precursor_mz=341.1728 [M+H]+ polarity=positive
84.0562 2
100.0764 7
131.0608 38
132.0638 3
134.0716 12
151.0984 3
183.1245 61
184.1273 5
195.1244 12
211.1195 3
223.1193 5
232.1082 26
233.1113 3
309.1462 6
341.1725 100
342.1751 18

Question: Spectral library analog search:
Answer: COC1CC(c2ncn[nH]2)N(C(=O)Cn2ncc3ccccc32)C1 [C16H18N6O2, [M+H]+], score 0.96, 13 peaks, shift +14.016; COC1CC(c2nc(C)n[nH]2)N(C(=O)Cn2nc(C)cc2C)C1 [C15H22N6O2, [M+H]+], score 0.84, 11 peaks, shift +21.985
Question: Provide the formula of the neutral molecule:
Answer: C17H20N6O2
Question: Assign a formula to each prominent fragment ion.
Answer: 232.1082 C12H14N3O2+; 183.1245 C8H15N4O+; 131.0608 C8H7N2+
Question: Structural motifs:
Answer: amide; methoxy; benzene ring; pyrrolidine; pyrazole
Question: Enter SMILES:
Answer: COC1CC(c2nc(C)n[nH]2)N(C(=O)Cn2ncc3ccccc32)C1
Question: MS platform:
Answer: Bruker timsTOF Pro 2
Question: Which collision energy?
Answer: 20 eV
Question: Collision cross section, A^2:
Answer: 180.1
